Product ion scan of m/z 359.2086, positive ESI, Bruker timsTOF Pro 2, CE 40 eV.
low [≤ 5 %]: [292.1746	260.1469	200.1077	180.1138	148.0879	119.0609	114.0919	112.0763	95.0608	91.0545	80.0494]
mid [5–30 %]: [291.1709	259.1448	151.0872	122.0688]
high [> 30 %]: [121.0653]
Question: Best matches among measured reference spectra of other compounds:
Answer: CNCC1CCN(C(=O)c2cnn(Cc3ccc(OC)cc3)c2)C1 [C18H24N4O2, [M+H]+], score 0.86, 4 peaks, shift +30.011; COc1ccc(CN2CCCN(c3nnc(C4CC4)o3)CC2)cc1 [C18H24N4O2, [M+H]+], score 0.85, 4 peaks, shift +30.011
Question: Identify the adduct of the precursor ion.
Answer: [M+H]+
Question: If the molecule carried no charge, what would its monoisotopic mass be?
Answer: 358.2005
Question: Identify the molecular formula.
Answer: C19H26N4O3
Question: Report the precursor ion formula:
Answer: C19H27N4O3+
Question: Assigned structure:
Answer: c1cc(CN(C)C(=O)CN2CC(OC)CC2c2ncc[nH]2)cc(OC)c1
